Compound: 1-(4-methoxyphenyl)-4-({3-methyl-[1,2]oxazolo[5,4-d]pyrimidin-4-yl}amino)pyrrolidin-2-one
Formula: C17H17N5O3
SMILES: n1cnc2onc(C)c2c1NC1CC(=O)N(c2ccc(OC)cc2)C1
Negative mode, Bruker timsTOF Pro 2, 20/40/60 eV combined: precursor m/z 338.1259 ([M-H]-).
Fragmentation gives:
**strong (over 30%)** 338.125 [C17H16N5O3-], 149.047 [C6H5N4O-], 106.041 [C5H4N3-]
**medium (5 to 30%)** 122.036 [C5H4N3O-], 121.041
**weak (up to 5%)** 94.041 [C4H4N3-], 78.035 [C5H4N-]
